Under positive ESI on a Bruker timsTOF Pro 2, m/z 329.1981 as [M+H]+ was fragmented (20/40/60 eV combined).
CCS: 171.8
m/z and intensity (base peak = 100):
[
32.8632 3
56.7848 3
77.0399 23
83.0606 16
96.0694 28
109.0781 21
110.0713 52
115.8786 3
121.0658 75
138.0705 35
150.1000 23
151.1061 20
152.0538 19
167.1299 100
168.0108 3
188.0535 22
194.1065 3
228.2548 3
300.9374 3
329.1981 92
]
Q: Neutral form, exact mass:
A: 328.1899
Q: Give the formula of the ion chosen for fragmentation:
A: C18H25N4O2+
Q: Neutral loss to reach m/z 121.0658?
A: C10H16N4O
Q: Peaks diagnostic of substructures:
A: 121.0658 = methoxybenzyl, 77.0399 = phenyl
Q: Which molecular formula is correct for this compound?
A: C18H24N4O2
Q: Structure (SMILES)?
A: COc1ccc(CCC(=O)N2CCN(c3cnn(C)c3)CC2)cc1
